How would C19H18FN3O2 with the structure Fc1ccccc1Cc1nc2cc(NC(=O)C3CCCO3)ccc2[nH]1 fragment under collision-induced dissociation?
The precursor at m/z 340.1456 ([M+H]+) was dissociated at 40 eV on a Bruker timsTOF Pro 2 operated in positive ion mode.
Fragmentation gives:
mz,intensity
109.0453,7
146.0715,3
241.1019,6
242.1097,19
243.1063,4
252.0935,2
266.1101,5
268.0892,15
294.1407,4
312.1513,100
340.1462,44
